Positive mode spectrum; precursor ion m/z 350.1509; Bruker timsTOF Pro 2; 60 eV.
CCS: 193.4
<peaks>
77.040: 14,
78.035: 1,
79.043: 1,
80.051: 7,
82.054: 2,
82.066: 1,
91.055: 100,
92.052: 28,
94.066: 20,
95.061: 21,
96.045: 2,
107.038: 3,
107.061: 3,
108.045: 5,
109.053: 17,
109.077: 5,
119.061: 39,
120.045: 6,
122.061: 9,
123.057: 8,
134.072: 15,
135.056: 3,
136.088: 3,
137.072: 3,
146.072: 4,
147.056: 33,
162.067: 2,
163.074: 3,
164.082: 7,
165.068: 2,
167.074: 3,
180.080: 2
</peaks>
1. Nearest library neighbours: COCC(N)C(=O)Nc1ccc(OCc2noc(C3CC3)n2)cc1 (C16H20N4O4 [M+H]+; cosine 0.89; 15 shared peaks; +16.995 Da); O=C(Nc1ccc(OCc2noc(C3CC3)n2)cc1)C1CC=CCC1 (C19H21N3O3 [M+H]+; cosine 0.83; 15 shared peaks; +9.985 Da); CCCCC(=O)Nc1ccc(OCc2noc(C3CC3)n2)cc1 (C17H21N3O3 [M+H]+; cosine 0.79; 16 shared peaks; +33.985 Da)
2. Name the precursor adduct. [M+H]+
3. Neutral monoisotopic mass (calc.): 349.1426
4. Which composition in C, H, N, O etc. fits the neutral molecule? C20H19N3O3
5. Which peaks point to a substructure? 91.055 = benzyl/tropylium, 77.040 = phenyl
6. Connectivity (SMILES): O=C(Cc1ccccc1)Nc1ccc(OCc2noc(C3CC3)n2)cc1
